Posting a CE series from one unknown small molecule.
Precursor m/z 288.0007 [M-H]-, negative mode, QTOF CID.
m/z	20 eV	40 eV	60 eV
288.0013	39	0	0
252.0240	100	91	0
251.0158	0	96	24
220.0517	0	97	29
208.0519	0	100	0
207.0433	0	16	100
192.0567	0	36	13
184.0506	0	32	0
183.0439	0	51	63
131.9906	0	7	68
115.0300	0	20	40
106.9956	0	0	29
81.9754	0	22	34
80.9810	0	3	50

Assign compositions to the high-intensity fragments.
252.0240 C13H6N3OS-, 106.9956 C6H3S-, 80.9810 C4HS-
Give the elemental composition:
C13H8ClN3OS
What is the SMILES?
c1cc(Cl)sc1C=Cc1nc2cnccc2c(=O)[nH]1
